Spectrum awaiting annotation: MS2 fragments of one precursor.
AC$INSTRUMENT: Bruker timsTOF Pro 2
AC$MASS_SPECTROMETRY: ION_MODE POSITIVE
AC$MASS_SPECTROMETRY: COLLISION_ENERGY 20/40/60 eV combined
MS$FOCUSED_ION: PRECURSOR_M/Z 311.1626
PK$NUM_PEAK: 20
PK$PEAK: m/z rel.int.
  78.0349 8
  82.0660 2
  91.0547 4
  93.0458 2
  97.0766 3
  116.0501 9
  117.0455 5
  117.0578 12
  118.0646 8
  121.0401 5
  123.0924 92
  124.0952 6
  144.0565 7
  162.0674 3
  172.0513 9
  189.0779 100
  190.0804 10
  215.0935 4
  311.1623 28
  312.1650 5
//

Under [M+H]+, neutral M equals 311.1626 - 1.0073 = 310.1553 Da.
Accurate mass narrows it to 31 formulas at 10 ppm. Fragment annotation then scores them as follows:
C13H19FN6O2 -0.1 ppm, 89%
C14H23N4O2P -1.7 ppm, 86%
C16H18N6O +3.6 ppm, 90%
C16H18N6O explains the most fragment signal, so it is taken as the formula (+3.6 ppm, 11 rings plus double bonds).
Here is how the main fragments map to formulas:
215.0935 C11H11N4O+, loss of C5H8N2
189.0779 C9H9N4O+, loss of C7H10N2
172.0513 C9H6N3O+, loss of C7H13N3
144.0565 C8H6N3+, loss of C8H13N3O
123.0924 C7H11N2+, loss of C9H8N4O
121.0401 C6H5N2O+, loss of C10H14N4
117.0455 C7H5N2+, loss of C9H14N4O
97.0766 C5H9N2+, loss of C11H10N4O
78.0349 C5H4N+, loss of C11H15N5O
Pieces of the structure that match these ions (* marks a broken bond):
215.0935 *C(C)NC(=O)c1ccc(-n2cccn2)nc1
189.0779 *NC(=O)c1ccc(-n2cccn2)nc1
172.0513 *C(=O)c1ccc(-n2cccn2)nc1
144.0565 *c1ccc(-n2cccn2)nc1
In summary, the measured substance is Cc1n[nH]c(C)c1C(C)NC(=O)c1ccc(-n2cccn2)nc1, of composition C16H18N6O.
